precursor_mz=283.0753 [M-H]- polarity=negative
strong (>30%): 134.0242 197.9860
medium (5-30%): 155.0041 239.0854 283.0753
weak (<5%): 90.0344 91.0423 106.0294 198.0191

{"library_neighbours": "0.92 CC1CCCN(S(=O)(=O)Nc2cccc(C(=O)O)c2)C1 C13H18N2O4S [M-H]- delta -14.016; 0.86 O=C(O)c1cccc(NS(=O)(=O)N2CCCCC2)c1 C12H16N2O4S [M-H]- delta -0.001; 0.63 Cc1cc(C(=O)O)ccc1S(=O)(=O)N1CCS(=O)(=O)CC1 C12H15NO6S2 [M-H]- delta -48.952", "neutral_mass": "284.0831", "candidate_formulas": "C10H18FO6P (+0.3 ppm), C12H16N2O4S (-1.8 ppm), C13H17FN2S2 (+3.0 ppm); 19 CHNOPSFCl formulas within 5 ppm", "formula": "C12H16N2O4S", "precursor_ion": "C12H15N2O4S-", "neutral_losses": "CO2 (carbon dioxide) to 239.0854; C5H11N (piperidine) to 197.9860", "smiles": "c1cccc(C(=O)O)c1NS(=O)(=O)N1CCCCC1", "instrument": "Orbitrap ID-X", "collision_energy": "NCE 30%"}
